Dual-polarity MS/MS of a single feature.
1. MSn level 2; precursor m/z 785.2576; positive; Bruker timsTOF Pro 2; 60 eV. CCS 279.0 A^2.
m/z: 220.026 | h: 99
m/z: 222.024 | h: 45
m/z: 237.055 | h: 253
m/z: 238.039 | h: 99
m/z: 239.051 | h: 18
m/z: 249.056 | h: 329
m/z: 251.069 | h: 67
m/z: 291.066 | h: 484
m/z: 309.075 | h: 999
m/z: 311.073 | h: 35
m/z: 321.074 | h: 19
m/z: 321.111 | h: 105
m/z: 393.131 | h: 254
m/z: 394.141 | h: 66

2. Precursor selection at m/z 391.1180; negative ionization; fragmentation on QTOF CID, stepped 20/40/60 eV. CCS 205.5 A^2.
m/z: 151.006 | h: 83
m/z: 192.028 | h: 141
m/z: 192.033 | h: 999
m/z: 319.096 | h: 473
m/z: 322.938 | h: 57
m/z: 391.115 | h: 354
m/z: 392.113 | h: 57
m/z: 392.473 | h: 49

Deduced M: 392.1252 from 785.2576 as [2M+H]+; 392.1253 from 391.1180 as [M-H]-.
Proposed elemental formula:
C18H21ClN4O4
Formula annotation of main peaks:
from the [2M+H]+ precursor, 321.111 C15H18ClN4O2+, 309.075 C13H14ClN4O3+
Candidate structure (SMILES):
Cc1nc(C(=O)N(CCC(=O)O)C2CCOCC2)nn1-c1ccc(Cl)cc1
What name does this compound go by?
3-{1-[1-(4-chlorophenyl)-5-methyl-1H-1,2,4-triazol-3-yl]-N-(oxan-4-yl)formamido}propanoic acid
